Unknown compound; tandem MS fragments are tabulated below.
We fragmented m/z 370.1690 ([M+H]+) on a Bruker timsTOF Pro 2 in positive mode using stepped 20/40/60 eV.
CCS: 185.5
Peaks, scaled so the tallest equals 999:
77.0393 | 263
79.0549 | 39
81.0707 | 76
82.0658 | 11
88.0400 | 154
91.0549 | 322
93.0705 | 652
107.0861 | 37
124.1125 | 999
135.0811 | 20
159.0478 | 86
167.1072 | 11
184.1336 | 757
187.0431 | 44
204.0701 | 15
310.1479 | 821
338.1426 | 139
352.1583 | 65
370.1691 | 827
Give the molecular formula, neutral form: C18H27NO5S. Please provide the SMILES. COC(=O)C1CC2CCCCC2N1C(=O)C1CC12CCS(=O)(=O)CC2. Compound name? methyl 1-{6,6-dioxo-6lambda6-thiaspiro[2.5]octane-1-carbonyl}-octahydro-1H-indole-2-carboxylate.
